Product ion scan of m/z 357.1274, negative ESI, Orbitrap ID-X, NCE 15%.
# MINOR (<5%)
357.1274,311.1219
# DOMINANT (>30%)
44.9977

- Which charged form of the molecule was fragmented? [M+HCOO]-
- Top-ranked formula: C12H19F3N2O4
- Please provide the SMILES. O=C(NCC1COCCO1)N1CCC(O)(C(F)(F)F)CC1
- Library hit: N-[(1,4-dioxan-2-yl)methyl]-4-hydroxy-4-(trifluoromethyl)piperidine-1-carboxamide
